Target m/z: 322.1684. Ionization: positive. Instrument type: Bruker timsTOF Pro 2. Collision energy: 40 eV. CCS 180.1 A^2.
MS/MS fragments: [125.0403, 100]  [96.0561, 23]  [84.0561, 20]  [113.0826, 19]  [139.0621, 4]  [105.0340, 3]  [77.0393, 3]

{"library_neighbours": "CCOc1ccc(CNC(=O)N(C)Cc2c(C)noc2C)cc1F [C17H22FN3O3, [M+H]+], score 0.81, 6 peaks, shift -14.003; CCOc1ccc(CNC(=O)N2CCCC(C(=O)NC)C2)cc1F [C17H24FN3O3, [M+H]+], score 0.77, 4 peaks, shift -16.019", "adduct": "[M+H]+", "formula": "C15H20FN5O2", "fragments": "125.0403 C7H6FO+, 113.0826 C4H9N4+, 96.0561 C4H6N3+, 84.0561 C3H6N3+", "smiles": "CC(C)Oc1ccc(CNC(=O)NCc2ncnn2C)cc1F"}
